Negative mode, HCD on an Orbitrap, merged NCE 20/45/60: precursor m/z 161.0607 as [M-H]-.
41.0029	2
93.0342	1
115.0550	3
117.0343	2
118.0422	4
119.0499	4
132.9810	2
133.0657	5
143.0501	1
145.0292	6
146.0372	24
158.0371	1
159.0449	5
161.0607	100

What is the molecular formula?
C10H10O2
Note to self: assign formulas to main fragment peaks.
146.0372 C9H6O2-, 145.0292 C9H5O2-, 133.0657 C9H9O-, 119.0499 C8H7O-, 118.0422 C8H6O-, 115.0550 C9H7-
Loss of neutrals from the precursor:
CO (carbon monoxide) to 133.0657
Class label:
Tetralins
What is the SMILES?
O=C1CCCc2c(O)cccc21
Which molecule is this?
5-Hydroxy-1-tetralone
